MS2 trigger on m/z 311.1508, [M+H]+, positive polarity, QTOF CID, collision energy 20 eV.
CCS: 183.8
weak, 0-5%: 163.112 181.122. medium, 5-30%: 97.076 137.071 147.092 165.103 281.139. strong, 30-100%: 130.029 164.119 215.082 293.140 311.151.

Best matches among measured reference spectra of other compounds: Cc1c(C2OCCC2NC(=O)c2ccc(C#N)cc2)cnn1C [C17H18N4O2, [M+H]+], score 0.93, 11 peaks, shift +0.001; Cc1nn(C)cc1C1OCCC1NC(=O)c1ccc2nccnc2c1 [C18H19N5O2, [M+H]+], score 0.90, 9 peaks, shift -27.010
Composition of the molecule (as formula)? C17H18N4O2
What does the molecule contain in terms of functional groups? amide; nitrile; benzene ring; pyrazole
Structural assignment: CCn1cc(C2OCCC2NC(=O)c2cccc(C#N)c2)cn1
